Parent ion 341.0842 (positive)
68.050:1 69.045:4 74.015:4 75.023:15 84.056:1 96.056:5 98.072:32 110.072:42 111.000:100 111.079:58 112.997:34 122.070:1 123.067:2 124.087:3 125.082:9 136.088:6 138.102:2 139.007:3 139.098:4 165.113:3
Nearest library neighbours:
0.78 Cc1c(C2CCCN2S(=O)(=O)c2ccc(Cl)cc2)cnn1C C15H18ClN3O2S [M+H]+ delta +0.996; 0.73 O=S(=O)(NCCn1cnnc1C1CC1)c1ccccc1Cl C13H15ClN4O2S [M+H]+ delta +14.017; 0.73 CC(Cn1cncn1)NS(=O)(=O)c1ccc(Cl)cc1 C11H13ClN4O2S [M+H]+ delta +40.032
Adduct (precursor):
[M+H]+
Proposed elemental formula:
C14H17ClN4O2S
Identify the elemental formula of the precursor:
C14H18ClN4O2S+
Identify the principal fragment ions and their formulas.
111.000 C6H4Cl+; 110.072 C5H8N3+; 98.072 C4H8N3+
Functional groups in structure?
sulfonamide, benzene ring, aryl chloride
SMILES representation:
C=CCN(Cc1nnc(C)n1C)S(=O)(=O)c1cccc(Cl)c1
Instrument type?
Bruker timsTOF Pro 2
Energy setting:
60 eV
CCS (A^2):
175.0
